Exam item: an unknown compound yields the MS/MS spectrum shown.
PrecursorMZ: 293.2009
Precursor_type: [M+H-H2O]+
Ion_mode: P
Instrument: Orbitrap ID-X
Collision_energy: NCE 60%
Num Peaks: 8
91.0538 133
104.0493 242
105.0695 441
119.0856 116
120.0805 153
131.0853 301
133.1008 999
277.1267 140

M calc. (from [M+H-H2O]+): 293.2009 + 17.0033 = 310.2042 Da
7 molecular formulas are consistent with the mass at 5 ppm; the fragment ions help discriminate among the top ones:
C10H24F2N8O +0.2 ppm, 0%
C20H26N2O -1.0 ppm, 94%
C12H30N4O3S +1.1 ppm, 0%
C17H27FN2O2 -4.7 ppm, 94%
Tied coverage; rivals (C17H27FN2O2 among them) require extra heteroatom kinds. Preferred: C20H26N2O, -1.0 ppm, RDBE 9.
Assign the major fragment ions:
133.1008 C10H13+, loss of C10H12N2
131.0853 C10H11+, loss of C10H14N2
120.0805 C8H10N+, loss of C12H15N
105.0695 C8H9+, loss of C12H16N2
104.0493 C7H6N+, loss of C13H19N
Each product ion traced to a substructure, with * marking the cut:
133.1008 *CC(*)c1ccc(C)cc1C
131.0853 *CC(*)c1ccc(C)cc1C
105.0695 *c1ccc(C)cc1C
Our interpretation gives 1-(2,4-DIMETHYLPHENYL)-2-(4-PHENYLPIPERAZIN-1-YL)ETHAN-1-OL (C20H26N2O): Cc1ccc(C(O)CN2CCN(c3ccccc3)CC2)c(C)c1
Stereochemistry: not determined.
